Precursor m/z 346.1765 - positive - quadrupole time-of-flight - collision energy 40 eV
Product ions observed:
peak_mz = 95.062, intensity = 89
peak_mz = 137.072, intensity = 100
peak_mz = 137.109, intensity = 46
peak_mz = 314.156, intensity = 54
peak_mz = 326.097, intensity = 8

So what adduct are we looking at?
[M+H]+
Anyone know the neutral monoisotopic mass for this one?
345.1689
Formula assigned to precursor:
C18H24N3O4+
Fragment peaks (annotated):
314.156 C17H20N3O3+, 137.072 C7H9N2O+, 95.062 C5H7N2+
Deduce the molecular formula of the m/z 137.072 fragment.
C7H9N2O+
What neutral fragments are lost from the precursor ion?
CH4O (methanol) to 314.156
What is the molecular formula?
C18H23N3O4
What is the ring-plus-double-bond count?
9
Please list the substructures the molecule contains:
ester, amide, methoxy, benzene ring, pyrazole
Structure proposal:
COC(=O)c1cccc(NC(=O)CCc2cnn(C)c2)c1OC(C)C
Compound:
methyl 3-[3-(1-methyl-1H-pyrazol-4-yl)propanamido]-2-(propan-2-yloxy)benzoate
